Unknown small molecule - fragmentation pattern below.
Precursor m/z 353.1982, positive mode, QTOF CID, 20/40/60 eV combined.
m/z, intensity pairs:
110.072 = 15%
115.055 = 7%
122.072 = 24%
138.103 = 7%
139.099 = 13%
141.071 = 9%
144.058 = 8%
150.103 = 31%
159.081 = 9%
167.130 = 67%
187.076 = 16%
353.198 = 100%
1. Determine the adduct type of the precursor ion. [M+H]+
2. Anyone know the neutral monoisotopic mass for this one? 352.1899
3. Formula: C20H24N4O2
4. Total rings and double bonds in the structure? 11
5. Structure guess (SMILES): Cn1c(CNC(=O)C2CC23CCOc2ccccc23)nnc1C1CCC1
